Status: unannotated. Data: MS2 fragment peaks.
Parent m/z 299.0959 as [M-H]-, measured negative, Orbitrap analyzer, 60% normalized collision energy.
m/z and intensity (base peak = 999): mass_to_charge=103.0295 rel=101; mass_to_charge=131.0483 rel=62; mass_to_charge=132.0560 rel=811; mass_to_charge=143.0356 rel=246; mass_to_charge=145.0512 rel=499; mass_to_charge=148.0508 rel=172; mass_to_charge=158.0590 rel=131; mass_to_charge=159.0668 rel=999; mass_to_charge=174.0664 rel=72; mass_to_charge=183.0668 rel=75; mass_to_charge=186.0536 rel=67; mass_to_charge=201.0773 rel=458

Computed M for [M-H]-: 299.0959 + 1.0073 = 300.1032
Of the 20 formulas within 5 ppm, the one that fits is C15H16N4OS (-4.4 ppm, RDBE 10).
Annotated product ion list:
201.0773 C10H9N4O-, loss of C5H6S
183.0668 C10H7N4-, loss of C5H8OS
159.0668 C8H7N4-, loss of C7H8OS
158.0590 C8H6N4-, loss of C7H9OS
145.0512 C7H5N4-, loss of C8H10OS
143.0356 C7H3N4-, loss of C8H12OS
132.0560 C7H6N3-, loss of C8H9NOS
Substructures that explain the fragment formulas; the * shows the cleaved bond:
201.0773 *C(C)(O)CNc1ncnc2cnccc12
183.0668 *C(*)(C)CNc1ncnc2cnccc12
159.0668 *CNc1ncnc2cnccc12
158.0590 *CNc1ncnc2cnccc12
Confirmed: CC(O)(CNc1ncnc2cnccc12)Cc1ccsc1 (C15H16N4OS).
Some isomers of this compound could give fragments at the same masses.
